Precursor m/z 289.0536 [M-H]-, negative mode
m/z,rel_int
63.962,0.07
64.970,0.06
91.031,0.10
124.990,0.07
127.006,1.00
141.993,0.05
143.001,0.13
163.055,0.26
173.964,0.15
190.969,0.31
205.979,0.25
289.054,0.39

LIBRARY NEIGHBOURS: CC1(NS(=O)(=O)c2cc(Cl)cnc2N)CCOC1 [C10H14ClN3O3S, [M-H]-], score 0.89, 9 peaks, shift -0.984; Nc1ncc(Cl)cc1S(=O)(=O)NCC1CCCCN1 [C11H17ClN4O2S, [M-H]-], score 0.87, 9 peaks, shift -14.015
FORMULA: C10H15ClN4O2S
PRECURSOR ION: C10H14ClN4O2S-
FRAGMENTS: 205.979 C5H5ClN3O2S-; 190.969 C5H4ClN2O2S-; 163.055 C5H11N2O2S-; 127.006 C5H4ClN2-; 124.990 C5H2ClN2-; 91.031 C5H3N2-; 64.970 HO2S-; 63.962 O2S-
SMILES: Nc1ncc(Cl)cc1S(=O)(=O)NC1CCCNC1
NAME: 2-amino-5-chloro-N-(piperidin-3-yl)pyridine-3-sulfonamide
INSTRUMENT: Bruker timsTOF Pro 2
COLLISION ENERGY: 40 eV
CCS: 161.4
